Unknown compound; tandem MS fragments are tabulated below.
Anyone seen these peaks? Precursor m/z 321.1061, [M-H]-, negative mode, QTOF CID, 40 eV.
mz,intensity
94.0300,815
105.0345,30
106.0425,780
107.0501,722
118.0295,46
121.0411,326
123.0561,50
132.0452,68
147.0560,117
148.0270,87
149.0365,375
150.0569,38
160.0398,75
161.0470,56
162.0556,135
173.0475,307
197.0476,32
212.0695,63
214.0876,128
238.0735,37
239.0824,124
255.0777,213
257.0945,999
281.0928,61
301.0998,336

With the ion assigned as [M-H]-, the free molecule has mass 321.1061 + 1.0073 = 322.1134.
formula_candidates=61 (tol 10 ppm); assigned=C16H16F2N2O3; error=+1.5 ppm; rdbe=9
The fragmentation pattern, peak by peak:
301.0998 C16H14FN2O3-, loss of hydrogen fluoride (FH)
257.0945 C14H13N2O3-, loss of C2H2F2
255.0777 C14H11N2O3-, loss of C2H4F2
121.0411 C6H5N2O-, loss of C10H10F2O2
107.0501 C7H7O-, loss of C9H8F2N2O2
106.0425 C7H6O-, loss of C9H9F2N2O2
94.0300 C5H4NO-, loss of C11H11F2NO2
Cleaved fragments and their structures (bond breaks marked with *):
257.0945 *Oc1cccc(CNC(=O)c2ccc(C)c(O)c2)n1
255.0777 *Oc1cccc(CNC(=O)c2ccc(C)c(O)c2)n1
121.0411 *NCc1cccc(O*)n1
107.0501 *c1ccc(C)c(O)c1
Output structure C(NC(=O)c1ccc(C)c(O)c1)c1cccc(OCC(F)F)n1, formula C16H16F2N2O3.
